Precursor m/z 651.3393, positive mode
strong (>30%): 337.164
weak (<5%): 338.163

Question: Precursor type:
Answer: [2M+Na]+
Question: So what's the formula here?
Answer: C17H22N4O2
Question: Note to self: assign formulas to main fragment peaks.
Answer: 337.164 C17H22N4NaO2+
Question: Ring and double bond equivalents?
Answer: 9
Question: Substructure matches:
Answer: amide; pyridine
Question: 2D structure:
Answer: CCc1ccnc(C(=O)NC(C)c2nc(C3CCCC3)no2)c1
Question: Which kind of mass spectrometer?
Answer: Bruker timsTOF Pro 2
Question: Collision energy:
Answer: stepped 20/40 eV
Question: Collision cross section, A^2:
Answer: 252.5
